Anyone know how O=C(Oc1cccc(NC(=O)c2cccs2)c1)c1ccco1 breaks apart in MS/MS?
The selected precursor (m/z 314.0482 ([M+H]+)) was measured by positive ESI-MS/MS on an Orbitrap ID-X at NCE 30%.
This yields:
[
mass:314.0485, relInt:5
mass:230.0448, relInt:6
mass:110.9898, relInt:14
mass:95.0126, relInt:100
mass:85.0105, relInt:6
]
